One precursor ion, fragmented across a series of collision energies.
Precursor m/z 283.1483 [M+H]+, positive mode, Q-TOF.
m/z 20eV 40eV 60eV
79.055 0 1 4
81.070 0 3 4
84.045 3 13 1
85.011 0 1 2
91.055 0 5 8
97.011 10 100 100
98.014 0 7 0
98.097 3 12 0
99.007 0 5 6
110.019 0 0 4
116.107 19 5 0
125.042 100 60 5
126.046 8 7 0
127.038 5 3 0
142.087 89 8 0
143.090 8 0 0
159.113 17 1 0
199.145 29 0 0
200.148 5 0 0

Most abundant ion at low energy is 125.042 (C7H9S+); at high energy it is 97.011 (C5H5S+).
Which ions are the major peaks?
199.145 C10H19N2O2+; 159.113 C7H15N2O2+; 142.087 C7H12NO2+; 125.042 C7H9S+; 116.107 C6H14NO+; 98.097 C6H12N+; 97.011 C5H5S+; 84.045 C4H6NO+
Candidate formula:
C14H22N2O2S
Annotated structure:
C1C(C)OC(C)CN1C(=O)NC(CC)c1cccs1
